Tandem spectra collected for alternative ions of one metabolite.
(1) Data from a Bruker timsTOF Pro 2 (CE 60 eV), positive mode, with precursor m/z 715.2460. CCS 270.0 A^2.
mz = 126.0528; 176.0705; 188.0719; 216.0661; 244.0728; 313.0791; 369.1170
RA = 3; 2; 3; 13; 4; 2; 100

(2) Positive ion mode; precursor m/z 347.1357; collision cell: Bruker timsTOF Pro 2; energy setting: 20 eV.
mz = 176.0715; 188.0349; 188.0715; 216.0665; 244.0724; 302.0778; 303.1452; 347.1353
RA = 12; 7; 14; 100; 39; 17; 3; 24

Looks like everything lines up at 346.1284 from 715.2460 as [2M+Na]+, 346.1284 from 347.1357 as [M+H]+ neutral.
1. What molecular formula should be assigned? C16H18N4O5
2. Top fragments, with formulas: from the [2M+Na]+ precursor, 369.1170 C16H18N4NaO5+; 126.0528 C4H9NNaO2+
3. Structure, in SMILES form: Cc1c(C(=O)OCC(=O)N(C)C)nnn1-c1ccc2c(c1)OCCO2
